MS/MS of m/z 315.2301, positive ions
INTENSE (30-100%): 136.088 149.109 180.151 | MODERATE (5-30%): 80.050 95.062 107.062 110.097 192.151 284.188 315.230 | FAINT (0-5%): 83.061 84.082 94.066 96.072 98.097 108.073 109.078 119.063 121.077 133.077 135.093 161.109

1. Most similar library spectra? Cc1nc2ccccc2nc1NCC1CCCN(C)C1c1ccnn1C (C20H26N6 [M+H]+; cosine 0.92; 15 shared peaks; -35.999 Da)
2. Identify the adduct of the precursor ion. [M+H]+
3. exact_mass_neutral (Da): 314.2219
4. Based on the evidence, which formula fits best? C17H26N6
5. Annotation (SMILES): Cc1cnc(C)c(NCC2CCCN(C)C2c2ccnn2C)n1
6. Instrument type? Bruker timsTOF Pro 2
7. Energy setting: stepped 20/40/60 eV
8. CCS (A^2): 176.3
